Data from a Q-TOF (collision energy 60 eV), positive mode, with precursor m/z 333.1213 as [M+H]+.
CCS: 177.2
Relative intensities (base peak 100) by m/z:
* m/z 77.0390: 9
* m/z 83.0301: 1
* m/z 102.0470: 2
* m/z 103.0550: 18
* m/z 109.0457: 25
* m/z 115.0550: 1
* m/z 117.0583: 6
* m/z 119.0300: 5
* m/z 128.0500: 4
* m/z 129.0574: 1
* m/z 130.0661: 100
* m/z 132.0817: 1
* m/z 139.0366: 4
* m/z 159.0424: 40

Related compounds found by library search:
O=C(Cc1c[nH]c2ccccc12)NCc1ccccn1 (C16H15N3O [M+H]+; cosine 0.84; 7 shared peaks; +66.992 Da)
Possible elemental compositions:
C18H15F3N2O (+1.1 ppm), C10H22F2N4O2S2 (-3.6 ppm), C10H25ClN4O2S2 (+9.9 ppm); 75 CHNOPSFCl formulas within 10 ppm
What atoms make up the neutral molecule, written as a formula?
C18H15F3N2O
Peak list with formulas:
159.0424 C8H6F3+, 128.0500 C9H6N+, 77.0390 C6H5+
Diagnostic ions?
77.0390 = phenyl
Which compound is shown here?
2-(1H-indol-3-yl)-N-{[3-(trifluoromethyl)phenyl]methyl}acetamide
Structure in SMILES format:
O=C(Cc1c[nH]c2ccccc12)NCc1cccc(C(F)(F)F)c1
